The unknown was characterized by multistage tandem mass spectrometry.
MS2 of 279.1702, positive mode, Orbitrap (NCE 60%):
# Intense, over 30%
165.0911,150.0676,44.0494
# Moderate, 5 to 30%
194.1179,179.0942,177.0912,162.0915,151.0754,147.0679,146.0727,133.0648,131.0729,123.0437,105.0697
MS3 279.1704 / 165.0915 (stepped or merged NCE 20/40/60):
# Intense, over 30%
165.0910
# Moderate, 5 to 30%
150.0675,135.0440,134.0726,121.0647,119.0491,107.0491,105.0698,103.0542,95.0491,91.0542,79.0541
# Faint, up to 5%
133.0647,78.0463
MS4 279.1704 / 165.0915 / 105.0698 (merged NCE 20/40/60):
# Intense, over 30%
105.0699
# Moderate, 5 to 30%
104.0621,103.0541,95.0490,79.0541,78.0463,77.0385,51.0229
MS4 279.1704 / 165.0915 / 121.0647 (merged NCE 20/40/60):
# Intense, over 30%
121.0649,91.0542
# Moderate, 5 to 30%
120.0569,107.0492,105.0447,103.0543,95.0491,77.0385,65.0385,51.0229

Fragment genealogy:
C15H23N2O3+, minus C5H10N2O gives C10H13O2+, minus C2H4O2 gives C8H9+
C15H23N2O3+, minus C5H10N2O gives C10H13O2+, minus C2H4O gives C8H9O+
Question: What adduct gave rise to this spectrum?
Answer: [M+H]+
Question: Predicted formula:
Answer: C15H22N2O3
Question: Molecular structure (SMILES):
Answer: CNCCC(=O)N1CCc2cc(OC)c(OC)cc2C1
